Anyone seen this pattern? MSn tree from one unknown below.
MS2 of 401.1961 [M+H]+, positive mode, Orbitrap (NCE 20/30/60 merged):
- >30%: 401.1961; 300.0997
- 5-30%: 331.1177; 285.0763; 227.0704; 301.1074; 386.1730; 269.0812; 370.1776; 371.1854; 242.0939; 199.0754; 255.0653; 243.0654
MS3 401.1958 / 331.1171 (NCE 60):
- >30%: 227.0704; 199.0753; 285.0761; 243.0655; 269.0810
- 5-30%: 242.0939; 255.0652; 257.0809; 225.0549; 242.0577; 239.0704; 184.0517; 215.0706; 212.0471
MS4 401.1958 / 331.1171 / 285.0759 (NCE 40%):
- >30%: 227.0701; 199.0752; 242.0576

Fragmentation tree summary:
C23H29O6+, minus C5H10 gives C18H19O6+, minus C2H6O gives C16H13O5+
Formula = C23H28O6
Class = Hydrolyzable tannins
Np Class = Shikimates and Phenylpropanoids / Lignans / Dibenzocyclooctadienes lignans
Name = Schisandrin B
Smiles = COc1cc2c(c(OC)c1OC)-c1c(cc3c(c1OC)OCO3)CC(C)C(C)C2
Main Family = Schisandraceae
